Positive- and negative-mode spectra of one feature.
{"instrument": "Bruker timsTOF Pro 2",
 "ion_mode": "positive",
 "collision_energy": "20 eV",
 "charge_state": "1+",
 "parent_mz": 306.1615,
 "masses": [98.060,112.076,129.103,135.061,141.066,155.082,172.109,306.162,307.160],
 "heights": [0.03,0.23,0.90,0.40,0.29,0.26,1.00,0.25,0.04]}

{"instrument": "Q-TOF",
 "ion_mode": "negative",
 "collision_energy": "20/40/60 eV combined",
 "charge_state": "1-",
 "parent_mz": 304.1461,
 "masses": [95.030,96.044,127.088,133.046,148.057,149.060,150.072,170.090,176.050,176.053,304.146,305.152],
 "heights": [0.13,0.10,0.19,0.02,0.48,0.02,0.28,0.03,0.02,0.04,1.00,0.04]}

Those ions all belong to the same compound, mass 305.1542 from 306.1615 as [M+H]+, 305.1534 from 304.1461 as [M-H]-.
1. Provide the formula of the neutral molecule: C16H20FN3O2
2. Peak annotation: from the [M+H]+ precursor, 172.109 C7H14N3O2+; 155.082 C7H11N2O2+; 141.066 C6H9N2O2+; 135.061 C9H8F+; 129.103 C6H13N2O+
3. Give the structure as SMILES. CN1CC(NC(=O)NC2CCc3ccc(F)cc32)CCC1=O
